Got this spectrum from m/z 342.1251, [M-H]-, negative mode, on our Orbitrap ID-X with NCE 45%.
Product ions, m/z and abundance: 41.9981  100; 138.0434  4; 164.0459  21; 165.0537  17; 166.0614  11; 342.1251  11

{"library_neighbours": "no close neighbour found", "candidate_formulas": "C14H17N9S (-1.1 ppm), C13H27ClNO5P (+2.4 ppm), C18H18FN3O3 (-2.5 ppm), C10H20ClF2N7O2 (-3.3 ppm); 31 CHNOPSFCl formulas within 5 ppm", "formula": "C18H18FN3O3", "fragments": "166.0614 C7H8N3O2-, 165.0537 C7H7N3O2-, 164.0459 C7H6N3O2-, 138.0434 C6H6N2O2-, 41.9981 CNO-", "smiles": "O=C(C(c1ccc(F)cc1)C1CC1)N1CCc2c([nH]c(=O)[nH]c2=O)C1"}
